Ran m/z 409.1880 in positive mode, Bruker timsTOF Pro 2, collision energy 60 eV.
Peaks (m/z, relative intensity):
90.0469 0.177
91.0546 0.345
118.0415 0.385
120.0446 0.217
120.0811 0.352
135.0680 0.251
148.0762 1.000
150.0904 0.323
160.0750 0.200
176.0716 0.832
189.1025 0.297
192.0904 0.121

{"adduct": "[M+H]+", "formula": "C22H24N4O4", "groups": "amide; lactam; aniline nitrogen; benzene ring; piperazine", "smiles": "CN1CCOc2ccc(C(=O)NCc3ccc(C(=O)N4CCNC(=O)C4)cc3)cc21"}
